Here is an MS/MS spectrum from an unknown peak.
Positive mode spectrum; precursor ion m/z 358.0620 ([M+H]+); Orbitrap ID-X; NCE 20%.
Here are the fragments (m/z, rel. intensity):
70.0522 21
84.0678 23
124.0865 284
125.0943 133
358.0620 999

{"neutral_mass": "357.0550", "precursor_ion": "C14H17ClN3O4S+", "fragments": "125.0943 C6H11N3+; 124.0865 C6H10N3+", "formula": "C14H16ClN3O4S", "rdbe": "8", "groups": "sulfonamide; benzene ring; pyrazole; aryl chloride", "smiles": "CCc1nn(C)cc1NS(=O)(=O)c1cc2c(cc1Cl)OCCO2"}
